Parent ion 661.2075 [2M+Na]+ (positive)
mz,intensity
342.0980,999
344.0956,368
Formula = C16H18ClN3O2
Fragments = 342.0980 C16H18ClN3NaO2+
Instrument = Bruker timsTOF Pro 2
Collision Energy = 20/40/60 eV combined
Ccs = 241.6
